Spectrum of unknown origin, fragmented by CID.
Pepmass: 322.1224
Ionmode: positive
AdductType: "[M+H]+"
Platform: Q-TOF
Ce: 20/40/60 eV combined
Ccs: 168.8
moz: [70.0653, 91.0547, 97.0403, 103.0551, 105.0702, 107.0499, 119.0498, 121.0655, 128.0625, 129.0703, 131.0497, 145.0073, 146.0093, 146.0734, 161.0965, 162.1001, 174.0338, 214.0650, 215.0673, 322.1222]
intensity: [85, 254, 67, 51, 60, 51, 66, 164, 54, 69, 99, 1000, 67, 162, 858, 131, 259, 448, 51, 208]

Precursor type [M+H]+; M(neutral) = 322.1224 - 1.0073 = 321.1151 Da.
50 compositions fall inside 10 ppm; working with C15H19N3O3S (+1.3 ppm; RDBE 8).
Reading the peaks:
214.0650 C8H12N3O2S+, loss of C7H8O
161.0965 C11H13O+, loss of C4H7N3O2S
146.0734 C5H12N3S+, loss of C10H8O3
145.0073 C4H5N2O2S+, loss of C11H15NO
131.0497 C9H7O+, loss of C6H13N3O2S
121.0655 C8H9O+, loss of C7H11N3O2S
91.0547 C7H7+, loss of C8H13N3O3S; benzyl/tropylium
Fragmentation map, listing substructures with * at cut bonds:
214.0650 *C1CCN(S(=O)(=O)c2cn[nH]c2C)C1
161.0965 *CCC(C*)c1ccccc1OC
145.0073 *S(=O)(=O)c1cn[nH]c1C
121.0655 *C(*)c1ccccc1OC
On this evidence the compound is 4-{[3-(2-methoxyphenyl)pyrrolidin-1-yl]sulfonyl}-5-methyl-1H-pyrazole (C15H19N3O3S), SMILES COc1ccccc1C1CCN(S(=O)(=O)c2cn[nH]c2C)C1.
